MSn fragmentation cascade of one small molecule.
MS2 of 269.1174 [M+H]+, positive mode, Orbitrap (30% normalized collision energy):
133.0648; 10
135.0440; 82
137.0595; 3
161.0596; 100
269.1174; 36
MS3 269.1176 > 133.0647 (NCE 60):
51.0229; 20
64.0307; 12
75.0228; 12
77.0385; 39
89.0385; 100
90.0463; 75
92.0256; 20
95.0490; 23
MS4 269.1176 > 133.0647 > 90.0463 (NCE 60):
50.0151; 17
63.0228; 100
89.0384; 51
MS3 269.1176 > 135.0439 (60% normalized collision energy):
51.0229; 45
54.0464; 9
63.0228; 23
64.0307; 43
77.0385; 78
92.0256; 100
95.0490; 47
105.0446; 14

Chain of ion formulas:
C17H17O3+ -(C8H8O2)-> C9H9O+ -(C2H3O)-> C7H6+
C17H17O3+ -(C9H10O)-> C8H7O2+
Empirical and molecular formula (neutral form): C17H16O3
Class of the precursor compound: Linear 1,3-diarylpropanoids / Chalcones and dihydrochalcones
What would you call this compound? 4,4'-Dimethoxychalcone
Candidate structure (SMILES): COc1ccc(C=CC(=O)c2ccc(OC)cc2)cc1
